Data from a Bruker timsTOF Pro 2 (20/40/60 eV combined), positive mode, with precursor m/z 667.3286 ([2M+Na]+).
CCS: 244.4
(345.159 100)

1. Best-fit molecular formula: C17H23FN2O3
2. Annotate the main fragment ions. 345.159 C17H23FN2NaO3+
